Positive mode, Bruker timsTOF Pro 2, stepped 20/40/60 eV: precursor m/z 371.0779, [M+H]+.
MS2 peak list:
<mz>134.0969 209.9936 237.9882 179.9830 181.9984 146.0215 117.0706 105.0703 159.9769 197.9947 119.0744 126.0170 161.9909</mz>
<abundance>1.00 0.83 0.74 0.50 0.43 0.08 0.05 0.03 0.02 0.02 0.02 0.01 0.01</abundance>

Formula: C17H14ClF3N2O2
Smiles: O=C(Cn1cc(C(F)(F)F)cc(Cl)c1=O)N1CCc2ccccc2C1
